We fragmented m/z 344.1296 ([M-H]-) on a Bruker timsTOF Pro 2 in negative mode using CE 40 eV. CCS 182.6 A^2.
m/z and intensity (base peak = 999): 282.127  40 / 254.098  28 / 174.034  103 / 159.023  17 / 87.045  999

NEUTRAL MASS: 345.1358
PRECURSOR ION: C14H22N3O5S-
FRAGMENTS: 282.127 C13H20N3O2S-; 174.034 C5H8N3O2S-; 87.045 C4H7O2-
FORMULA: C14H23N3O5S
RDBE: 5
GROUPS: carboxylic acid, alcohol, sulfonamide, piperidine, imidazole
SMILES: CCn1cnc(S(=O)(=O)N2CCC(O)(C(C)(C)C(=O)O)CC2)c1
